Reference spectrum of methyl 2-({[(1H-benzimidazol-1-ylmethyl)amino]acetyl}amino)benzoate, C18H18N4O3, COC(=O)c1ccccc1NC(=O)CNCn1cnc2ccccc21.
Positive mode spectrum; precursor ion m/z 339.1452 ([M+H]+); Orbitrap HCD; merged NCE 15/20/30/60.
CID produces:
339.145[35], 188.082[50], 160.087[45], 132.044[5], 131.060[100], 120.044[5], 119.060[12], 104.049[4]
